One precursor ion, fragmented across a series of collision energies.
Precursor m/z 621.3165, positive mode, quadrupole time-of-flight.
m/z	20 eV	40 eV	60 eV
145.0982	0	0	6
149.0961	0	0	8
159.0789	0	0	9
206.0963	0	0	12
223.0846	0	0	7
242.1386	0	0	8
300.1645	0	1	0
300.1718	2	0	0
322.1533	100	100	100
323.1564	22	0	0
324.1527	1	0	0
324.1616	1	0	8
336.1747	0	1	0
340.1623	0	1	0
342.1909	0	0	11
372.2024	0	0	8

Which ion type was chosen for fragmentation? [2M+Na]+
List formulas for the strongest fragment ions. 322.1533 C17H21N3NaO2+
What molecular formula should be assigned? C17H21N3O2
Which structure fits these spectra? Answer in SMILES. CC(=O)NC(C)(C)c1noc(-c2ccc3c(c2)CCCC3)n1
